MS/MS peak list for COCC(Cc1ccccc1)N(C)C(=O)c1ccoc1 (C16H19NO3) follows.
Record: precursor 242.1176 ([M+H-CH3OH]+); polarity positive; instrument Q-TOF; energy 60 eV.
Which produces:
- strong [30-100%]: 91.0545 [C7H7+] 95.0129 [C5H3O2+] 115.0544 [C9H7+]
- medium [5-30%]: 67.0181 [C4H3O+] 94.0654 [C6H8N+] 108.0442 [C6H6NO+] 117.0697 [C9H9+] 134.0608 [C8H8NO+]
- weak [0-5%]: 65.0392 80.0497 [C5H6N+] 81.0340 [C5H5O+] 89.0389 [C7H5+] 93.0205 [C5H3NO+] 106.0656 [C7H8N+] 122.0601 [C7H8NO+]
Ion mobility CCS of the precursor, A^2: 149.9
